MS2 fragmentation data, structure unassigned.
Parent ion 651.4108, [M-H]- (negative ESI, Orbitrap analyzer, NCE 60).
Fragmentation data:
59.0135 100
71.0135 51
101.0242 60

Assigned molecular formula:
C36H60O10
Class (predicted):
Lipids and lipid-like molecules > Prenol lipids > Terpene glycosides
Natural-product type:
Terpenoids / Triterpenoids
Groups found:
carboxylic acid, alcohol, glycoside, steroid-type tetracycle
Connectivity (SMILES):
C1CC2C(C)(COC3OC(CO)C(O)C(O)C3O)C(O)CCC2(C)C2CCC3C4(C)CCC(C(C)(O)C(=O)O)C4CCC3(C)C12C
What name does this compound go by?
Fumihopaside A
